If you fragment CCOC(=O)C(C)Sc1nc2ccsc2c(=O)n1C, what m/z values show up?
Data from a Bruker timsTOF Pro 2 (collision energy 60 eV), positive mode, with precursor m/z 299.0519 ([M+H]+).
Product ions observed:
S [>30%] | 165.013 [C7H5N2OS+]; 152.017; 95.991; 80.050; 97.011; 167.958 [C6H2NOS2+]
M [5-30%] | 124.022; 110.007
